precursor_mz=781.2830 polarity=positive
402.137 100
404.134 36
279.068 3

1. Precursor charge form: [2M+Na]+
2. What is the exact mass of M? 379.1463
3. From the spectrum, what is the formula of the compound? C19H23ClFN3O2
4. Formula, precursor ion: C38H46Cl2F2N6NaO4+
5. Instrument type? Bruker timsTOF Pro 2
6. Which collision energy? 20/40/60 eV combined
7. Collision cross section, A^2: 261.3
